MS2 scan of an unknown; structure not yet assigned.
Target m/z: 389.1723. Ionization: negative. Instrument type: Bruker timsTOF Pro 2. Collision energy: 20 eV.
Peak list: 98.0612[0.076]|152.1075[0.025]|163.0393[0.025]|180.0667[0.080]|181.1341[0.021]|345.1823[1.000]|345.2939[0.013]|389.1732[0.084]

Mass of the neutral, [M-H]- basis: 389.1723 + 1.0073 = 390.1796 Da
Within 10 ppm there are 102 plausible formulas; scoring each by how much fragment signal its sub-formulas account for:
C13H26N8O4S -0.5 ppm, 99%
C20H26N2O6 +1.3 ppm, 99%
C17H27FN2O7 -1.7 ppm, 99%
C15H27ClN6O4 +3.4 ppm, 99%
Candidate C20H26N2O6 preferred (+1.3 ppm, RDBE 9); candidates such as C13H26N8O4S achieve the same coverage only with more heteroatom kinds.
Diagnostic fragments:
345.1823 C19H25N2O4-, loss of carbon dioxide (CO2)
180.0667 C9H10NO3-, loss of C11H15NO3
98.0612 C5H8NO-, loss of C15H17NO5
Proposed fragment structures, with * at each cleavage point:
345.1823 *C1(C(=O)NC2CCN(C(=O)c3ccc(OC)cc3OC)CC2)CCC1
180.0667 *N(*)C(=O)c1ccc(OC)cc1OC
98.0612 *NC(=O)C1(*)CCC1
This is 1-{[1-(2,4-dimethoxybenzoyl)piperidin-4-yl]carbamoyl}cyclobutane-1-carboxylic acid (C20H26N2O6): C1CCC1(C(=O)O)C(=O)NC1CCN(C(=O)c2ccc(OC)cc2OC)CC1
